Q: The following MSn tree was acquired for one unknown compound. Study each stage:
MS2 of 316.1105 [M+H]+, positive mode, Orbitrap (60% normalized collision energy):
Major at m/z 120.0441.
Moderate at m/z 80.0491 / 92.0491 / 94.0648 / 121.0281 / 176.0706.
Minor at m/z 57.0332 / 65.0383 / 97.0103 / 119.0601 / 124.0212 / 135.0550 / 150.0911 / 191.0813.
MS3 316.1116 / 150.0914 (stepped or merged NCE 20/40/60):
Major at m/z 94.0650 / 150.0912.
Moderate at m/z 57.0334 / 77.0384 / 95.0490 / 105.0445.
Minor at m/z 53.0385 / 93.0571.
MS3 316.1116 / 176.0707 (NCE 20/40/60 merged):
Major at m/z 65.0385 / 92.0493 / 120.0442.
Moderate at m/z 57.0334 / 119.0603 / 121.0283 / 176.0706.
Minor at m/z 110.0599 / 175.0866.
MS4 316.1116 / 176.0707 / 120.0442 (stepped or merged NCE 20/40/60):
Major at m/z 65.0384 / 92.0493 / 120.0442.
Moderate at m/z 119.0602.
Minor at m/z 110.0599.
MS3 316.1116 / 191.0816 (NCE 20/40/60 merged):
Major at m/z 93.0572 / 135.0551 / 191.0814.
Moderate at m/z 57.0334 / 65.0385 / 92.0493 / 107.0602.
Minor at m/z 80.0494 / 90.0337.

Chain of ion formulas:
C16H18N3O2S+, minus C7H6N2OS gives C9H12NO+
C16H18N3O2S+, minus C6H8N2S gives C10H10NO2+, minus C3H4O gives C7H6NO+
C16H18N3O2S+, minus C6H7NS gives C10H11N2O2+
Formula: C16H17N3O2S
Smiles: CCC(=O)Nc1ccc(C(=O)NN=Cc2sccc2C)cc1
